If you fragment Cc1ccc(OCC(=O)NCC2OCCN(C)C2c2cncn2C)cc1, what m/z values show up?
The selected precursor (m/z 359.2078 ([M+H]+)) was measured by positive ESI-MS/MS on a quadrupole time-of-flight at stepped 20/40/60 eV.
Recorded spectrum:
83.0613  13% C4H7N2+; 95.0609  5% C5H7N2+; 96.0688  17% C5H8N2+; 109.0768  9% C6H9N2+; 112.0763  97% C6H10NO+; 121.0709  4%; 123.0559  14% C6H7N2O+; 125.0715  21% C6H9N2O+; 137.0717  6% C7H9N2O+; 152.0825  10% C7H10N3O+; 182.1296  10% C9H16N3O+; 194.1296  9% C10H16N3O+; 195.1011  4%; 263.1401  4% C14H19N2O3+; 302.1506  52% C16H20N3O3+; 359.2086  100% C19H27N4O3+
